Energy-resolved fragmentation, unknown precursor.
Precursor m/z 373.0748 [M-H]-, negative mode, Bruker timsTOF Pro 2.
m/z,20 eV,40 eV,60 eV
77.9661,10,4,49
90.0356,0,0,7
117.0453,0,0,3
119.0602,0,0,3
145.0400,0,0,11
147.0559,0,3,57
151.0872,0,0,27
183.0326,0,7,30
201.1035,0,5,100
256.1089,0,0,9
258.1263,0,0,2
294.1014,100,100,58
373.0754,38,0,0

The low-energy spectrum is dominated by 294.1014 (C14H17ClN3O2-), the high-energy spectrum by 201.1035 (C12H13N2O-).
formula	C14H19ClN4O4S
smiles	CNC(=O)c1cc(NC(=O)C2CCN(S(N)(=O)=O)CC2)ccc1Cl
name	N-[4-chloro-3-(methylcarbamoyl)phenyl]-1-sulfamoylpiperidine-4-carboxamide
